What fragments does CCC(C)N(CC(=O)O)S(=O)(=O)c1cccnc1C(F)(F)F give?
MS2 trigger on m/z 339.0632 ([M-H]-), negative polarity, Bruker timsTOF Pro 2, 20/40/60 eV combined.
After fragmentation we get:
146.023:100[C6H3F3N-] 162.017:6 209.984:29[C6H3F3NO2S-] 281.058:6[C10H12F3N2O2S-] 339.064:7[C12H14F3N2O4S-]
CCS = 166.5
